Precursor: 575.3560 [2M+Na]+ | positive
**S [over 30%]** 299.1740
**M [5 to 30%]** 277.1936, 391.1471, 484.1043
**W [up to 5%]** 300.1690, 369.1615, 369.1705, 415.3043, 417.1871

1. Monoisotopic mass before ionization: 276.1838
2. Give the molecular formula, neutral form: C16H24N2O2
3. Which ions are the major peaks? 299.1740 C16H24N2NaO2+
4. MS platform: Bruker timsTOF Pro 2
5. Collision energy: stepped 20/40/60 eV
6. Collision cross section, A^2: 239.7
